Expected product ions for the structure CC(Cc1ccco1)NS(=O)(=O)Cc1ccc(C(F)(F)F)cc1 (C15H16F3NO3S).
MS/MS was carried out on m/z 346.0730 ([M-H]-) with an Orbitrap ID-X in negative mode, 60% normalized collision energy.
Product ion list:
63.9619 30 O2S-
64.9697 100 HO2S-
77.9649 4 NO2S-
77.9775 3 CH2O2S-
78.9727 18 HNO2S-
79.9568 5 O3S-
104.9883 3 C2H3NO2S-
105.9962 30 C2H4NO2S-
145.0262 3 C7H4F3-
159.0418 15 C8H6F3-
180.0622 3
238.0147 2
